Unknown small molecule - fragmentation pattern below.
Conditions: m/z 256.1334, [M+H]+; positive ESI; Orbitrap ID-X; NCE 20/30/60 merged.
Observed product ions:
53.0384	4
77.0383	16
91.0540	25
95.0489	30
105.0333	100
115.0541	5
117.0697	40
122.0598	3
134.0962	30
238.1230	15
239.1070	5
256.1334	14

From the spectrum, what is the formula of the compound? C16H17NO2. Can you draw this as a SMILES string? O=C(NC(CO)Cc1ccccc1)c1ccccc1. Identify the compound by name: N-benzoylphenylalaninol.
